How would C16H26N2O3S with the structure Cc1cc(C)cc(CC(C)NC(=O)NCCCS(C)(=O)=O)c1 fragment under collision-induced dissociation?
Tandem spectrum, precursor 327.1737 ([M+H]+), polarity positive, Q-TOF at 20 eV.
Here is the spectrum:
119.086, int 5 "C9H11+"
121.033, int 25 "C4H9O2S+"
138.059, int 100 "C4H12NO2S+"
147.118, int 22 "C11H15+"
164.144, int 6 "C11H18N+"
181.065, int 2
190.123, int 5 "C12H16NO+"
327.175, int 4 "C16H27N2O3S+"
